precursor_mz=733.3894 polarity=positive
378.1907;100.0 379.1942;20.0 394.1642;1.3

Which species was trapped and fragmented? [2M+Na]+. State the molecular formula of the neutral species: C19H25N5O2. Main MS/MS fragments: 378.1907 C19H25N5NaO2+. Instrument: Bruker timsTOF Pro 2. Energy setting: 40 eV. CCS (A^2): 259.6.
